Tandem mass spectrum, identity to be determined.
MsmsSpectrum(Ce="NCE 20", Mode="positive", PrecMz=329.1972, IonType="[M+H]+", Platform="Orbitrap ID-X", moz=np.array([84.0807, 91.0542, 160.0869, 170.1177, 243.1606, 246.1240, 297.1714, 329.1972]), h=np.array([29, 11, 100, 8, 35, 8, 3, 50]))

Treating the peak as [M+H]+ leaves a neutral of 329.1972 - 1.0073 = 328.1899 Da.
Of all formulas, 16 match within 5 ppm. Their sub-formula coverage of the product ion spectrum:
C18H24N4O2 0.0 ppm, 100%
C9H26FN8O2P -0.3 ppm, 43%
C10H28N6O4S +2.0 ppm, 39%
C11H24N10S -2.1 ppm, 80%
C11H21FN10O +4.7 ppm, 90%
Discriminating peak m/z 170.1177: C18H24N4O2 explains as C9H16NO2+; C11H21FN10O has no candidate.
C18H24N4O2 was retained as the molecular formula: 0.0 ppm, RDBE 9, best fragment agreement.
The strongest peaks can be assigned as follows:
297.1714 C17H21N4O+, loss of methanol (CH4O)
243.1606 C14H19N4+, loss of C4H6O2
170.1177 C9H16NO2+, loss of C9H9N3
160.0869 C9H10N3+, loss of C9H15NO2
91.0542 C7H7+, loss of C11H18N4O2; benzyl/tropylium
84.0807 C5H10N+, loss of C13H15N3O2; tetrahydropyridinium (piperidine type)
Substructures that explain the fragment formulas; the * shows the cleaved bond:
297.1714 *CCC(=O)N1CCCCC1c1nncn1Cc1ccccc1
243.1606 *N1CCCCC1c1nncn1Cc1ccccc1
170.1177 *C1CCCCN1C(=O)CCOC
160.0869 *c1nncn1Cc1ccccc1
Thus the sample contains 1-[2-(4-BENZYL-4H-1,2,4-TRIAZOL-3-YL)PIPERIDIN-1-YL]-3-METHOXYPROPAN-1-ONE (C18H24N4O2), drawn as COCCC(=O)N1CCCCC1c1nncn1Cc1ccccc1.
Stereo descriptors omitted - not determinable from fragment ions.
